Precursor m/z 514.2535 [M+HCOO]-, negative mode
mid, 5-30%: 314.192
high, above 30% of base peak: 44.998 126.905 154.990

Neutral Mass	469.2552
Formula	C24H34F3N3O3
Class	Organic acids and derivatives > Carboxylic acids and derivatives > Amino acids, peptides, and analogues
Smiles	COC1COCCC1NC1CCC(C(=O)N2CCc3ncc(C(F)(F)F)cc3C2)(C(C)C)C1
Instrument	Orbitrap ID-X
Collision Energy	60% (normalized)
